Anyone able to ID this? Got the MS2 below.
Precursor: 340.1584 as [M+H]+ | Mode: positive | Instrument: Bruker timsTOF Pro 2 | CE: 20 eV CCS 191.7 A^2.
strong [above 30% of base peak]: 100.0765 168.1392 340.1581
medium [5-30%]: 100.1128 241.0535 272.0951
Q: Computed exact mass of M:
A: 339.1504
Q: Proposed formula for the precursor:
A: C17H26NO4S+
Q: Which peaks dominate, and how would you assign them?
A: 272.0951 C12H18NO4S+, 241.0535 C11H13O4S+, 168.1392 C10H18NO+, 100.1128 C6H14N+, 100.0765 C5H10NO+
Q: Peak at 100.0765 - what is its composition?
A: C5H10NO+
Q: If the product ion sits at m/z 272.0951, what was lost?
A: C5H8
Q: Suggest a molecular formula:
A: C17H25NO4S
Q: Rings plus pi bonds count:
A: 6
Q: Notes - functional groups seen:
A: amide; benzene ring
Q: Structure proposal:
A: CN(C(=O)CCCOc1ccc(S(C)(=O)=O)cc1)C1CCCC1
